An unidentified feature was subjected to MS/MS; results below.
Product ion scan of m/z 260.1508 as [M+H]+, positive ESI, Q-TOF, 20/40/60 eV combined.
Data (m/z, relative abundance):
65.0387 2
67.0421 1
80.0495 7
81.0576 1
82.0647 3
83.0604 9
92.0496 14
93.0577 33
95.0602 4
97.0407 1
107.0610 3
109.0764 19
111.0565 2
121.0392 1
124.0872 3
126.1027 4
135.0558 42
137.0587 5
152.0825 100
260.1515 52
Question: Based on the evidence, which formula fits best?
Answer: C13H17N5O
Question: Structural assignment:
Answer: Cc1nn(C)c(C)c1NC(=O)NCc1cccnc1
